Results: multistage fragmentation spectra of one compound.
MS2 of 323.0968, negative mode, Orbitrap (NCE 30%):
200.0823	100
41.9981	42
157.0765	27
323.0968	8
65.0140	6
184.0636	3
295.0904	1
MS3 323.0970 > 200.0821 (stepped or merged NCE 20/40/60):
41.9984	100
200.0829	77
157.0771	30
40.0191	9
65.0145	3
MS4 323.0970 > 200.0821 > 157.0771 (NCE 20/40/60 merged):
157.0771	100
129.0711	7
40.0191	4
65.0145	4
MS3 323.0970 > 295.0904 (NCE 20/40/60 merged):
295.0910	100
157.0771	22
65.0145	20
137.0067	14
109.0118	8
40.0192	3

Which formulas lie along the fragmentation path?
C17H15N4OS- -(C6H5NS)-> C11H10N3O- -(CHNO)-> C10H9N2-
C17H15N4OS- -(N2)-> C17H15N2OS-
ADDUCT: [M-H]-
FORMULA: C17H16N4OS
SMILES: Cc1ccc(-c2cc(C(=O)NN=Cc3sccc3C)[nH]n2)cc1
